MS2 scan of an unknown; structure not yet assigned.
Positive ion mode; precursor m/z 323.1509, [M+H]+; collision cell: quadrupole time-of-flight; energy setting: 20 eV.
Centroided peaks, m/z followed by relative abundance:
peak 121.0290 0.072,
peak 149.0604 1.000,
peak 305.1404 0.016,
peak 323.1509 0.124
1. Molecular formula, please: C18H18N4O2
2. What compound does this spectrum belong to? 4-ethoxy-N-[2-(4-methyl-4H-1,2,4-triazol-3-yl)phenyl]benzamide
3. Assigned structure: CCOc1ccc(C(=O)Nc2ccccc2-c2nncn2C)cc1
